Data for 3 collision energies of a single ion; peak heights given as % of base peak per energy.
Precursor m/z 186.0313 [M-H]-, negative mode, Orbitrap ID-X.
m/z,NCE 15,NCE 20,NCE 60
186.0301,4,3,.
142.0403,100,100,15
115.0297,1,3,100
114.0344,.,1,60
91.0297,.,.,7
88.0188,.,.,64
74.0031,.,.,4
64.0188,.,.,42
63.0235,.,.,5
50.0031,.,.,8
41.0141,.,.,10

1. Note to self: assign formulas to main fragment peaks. 115.0297 C7H3N2-
2. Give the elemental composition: C9H5N3O2
3. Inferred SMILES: N#Cc1ccn2ncc(C(=O)O)c2c1
4. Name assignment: 5-cyanopyrazolo[1,5-a]pyridine-3-carboxylic acid
